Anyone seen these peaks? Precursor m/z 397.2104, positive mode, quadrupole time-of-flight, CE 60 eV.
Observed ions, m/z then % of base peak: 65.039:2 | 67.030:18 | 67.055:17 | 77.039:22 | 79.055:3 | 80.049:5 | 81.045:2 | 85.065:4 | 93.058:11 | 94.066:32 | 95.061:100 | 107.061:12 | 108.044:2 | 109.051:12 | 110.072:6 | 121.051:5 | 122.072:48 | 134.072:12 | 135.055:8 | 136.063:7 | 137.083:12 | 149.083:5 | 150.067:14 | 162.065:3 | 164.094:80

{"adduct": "[M+H]+", "neutral_mass": "396.2022", "precursor_ion": "C19H25N8O2+", "formula": "C19H24N8O2", "rdbe": "12", "smiles": "c1(NCC)cnc(-c2noc(C3CCc4nnn(C5CCOCC5)c4C3)n2)cn1"}
